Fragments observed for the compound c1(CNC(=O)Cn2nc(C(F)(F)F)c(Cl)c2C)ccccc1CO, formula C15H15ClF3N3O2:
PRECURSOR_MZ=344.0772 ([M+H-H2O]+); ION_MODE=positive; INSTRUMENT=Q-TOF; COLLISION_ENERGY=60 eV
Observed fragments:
- 77.039 <62> = C6H5+
- 79.054 <17> = C6H7+
- 85.979 <30>
- 91.054 <67> = C7H7+
- 93.070 <41> = C7H9+
- 103.055 <28> = C8H7+
- 105.070 <100> = C8H9+
- 108.965 <13>
- 113.020 <20>
- 117.058 <42> = C8H7N+
- 118.065 <85> = C8H8N+
- 120.081 <24> = C8H10N+
- 127.006 <18> = C5H4ClN2+
- 132.081 <19> = C9H10N+
- 141.026 <28> = C6H3F2N2+
- 147.012 <58> = C5H5ClFN2+
- 177.003 <34> = C6H4ClF2N2+
- 197.009 <52> = C6H5ClF3N2+
Collision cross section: 173.1
